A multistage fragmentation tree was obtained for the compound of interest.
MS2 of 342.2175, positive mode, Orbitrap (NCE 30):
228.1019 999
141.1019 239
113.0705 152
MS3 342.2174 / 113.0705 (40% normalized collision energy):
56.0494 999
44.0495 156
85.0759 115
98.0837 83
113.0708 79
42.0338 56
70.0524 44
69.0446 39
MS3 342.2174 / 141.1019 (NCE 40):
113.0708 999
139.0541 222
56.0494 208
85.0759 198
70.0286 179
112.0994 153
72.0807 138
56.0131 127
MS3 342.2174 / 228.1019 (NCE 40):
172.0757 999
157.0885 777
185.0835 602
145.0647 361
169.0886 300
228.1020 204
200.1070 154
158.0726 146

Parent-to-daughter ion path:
C20H28N3O2+, minus C15H19NO gives C5H9N2O+
C20H28N3O2+, minus C13H15NO gives C7H13N2O+
C20H28N3O2+, minus C6H14N2 gives C14H14NO2+
1. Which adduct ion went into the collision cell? [M+H]+
2. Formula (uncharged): C20H27N3O2
3. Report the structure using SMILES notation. CCn1cc(-c2ccc(OC)cc2)cc1C(=O)N1CCCN(C)CC1
4. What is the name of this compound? 1-[1-ETHYL-4-(4-METHOXYPHENYL)-1H-PYRROLE-2-CARBONYL]-4-METHYL-1,4-DIAZEPANE
